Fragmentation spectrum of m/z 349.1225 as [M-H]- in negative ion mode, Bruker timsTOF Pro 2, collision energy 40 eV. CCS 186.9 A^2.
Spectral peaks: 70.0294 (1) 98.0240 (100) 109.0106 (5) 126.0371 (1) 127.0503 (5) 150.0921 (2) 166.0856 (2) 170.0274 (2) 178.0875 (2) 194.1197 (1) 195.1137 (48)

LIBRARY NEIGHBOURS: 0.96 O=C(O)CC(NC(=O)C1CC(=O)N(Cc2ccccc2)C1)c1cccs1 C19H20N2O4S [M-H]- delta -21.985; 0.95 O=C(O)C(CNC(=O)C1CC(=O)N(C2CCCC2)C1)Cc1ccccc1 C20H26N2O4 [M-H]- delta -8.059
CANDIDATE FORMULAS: C16H24ClFO5 (+0.4 ppm), C17H22N2O4S (-0.7 ppm), C19H23ClO4 (+3.7 ppm), C9H23FN4O7S (+7.5 ppm), C11H20FN6O4P (+8.6 ppm); 80 CHNOPSFCl formulas within 10 ppm
FORMULA: C17H22N2O4S
SMILES: O=C(O)CC(NC(=O)C1CC(=O)N(C2CCCC2)C1)c1cccs1
